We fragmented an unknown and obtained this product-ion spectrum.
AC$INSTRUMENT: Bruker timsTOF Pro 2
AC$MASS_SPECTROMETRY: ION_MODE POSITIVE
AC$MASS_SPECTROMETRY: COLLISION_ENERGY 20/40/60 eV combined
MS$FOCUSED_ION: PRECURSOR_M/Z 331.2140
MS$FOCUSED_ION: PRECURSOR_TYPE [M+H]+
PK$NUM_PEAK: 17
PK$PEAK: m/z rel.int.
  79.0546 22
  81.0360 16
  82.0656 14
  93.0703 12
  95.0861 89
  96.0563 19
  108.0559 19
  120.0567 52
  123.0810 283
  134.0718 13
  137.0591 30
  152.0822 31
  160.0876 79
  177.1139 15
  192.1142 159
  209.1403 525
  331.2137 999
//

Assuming [M+H]+, what neutral mass results? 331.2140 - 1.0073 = 330.2067 Da.
19 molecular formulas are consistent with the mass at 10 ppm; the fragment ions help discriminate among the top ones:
C16H31N2O3P -1.5 ppm, 99%
C18H26N4O2 +3.5 ppm, 99%
C11H23FN10O +8.1 ppm, 99%
Rather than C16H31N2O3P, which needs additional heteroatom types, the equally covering C18H26N4O2 is selected (+3.5 ppm, RDBE 8).
Proposed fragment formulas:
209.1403 C10H17N4O+, loss of C8H10O
192.1142 C10H14N3O+, loss of C8H13NO
160.0876 C9H10N3+, loss of C9H17NO2
152.0822 C7H10N3O+, loss of C11H17NO
123.0810 C8H11O+, loss of C10H16N4O
120.0567 C6H6N3+, loss of C12H21NO2
95.0861 C7H11+, loss of C11H16N4O2
Cleavage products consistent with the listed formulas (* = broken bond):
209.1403 *NCC1CC(OC)CN1c1ccncn1
192.1142 *CC1CC(OC)CN1c1ccncn1
160.0876 *CC1CC(*)CN1c1ccncn1
152.0822 *C(CN(*)c1ccncn1)OC
With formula C18H26N4O2, the structure that explains the spectrum is COC1CC(CNC(=O)C=C2CCCCC2)N(c2ccncn2)C1.
Isomers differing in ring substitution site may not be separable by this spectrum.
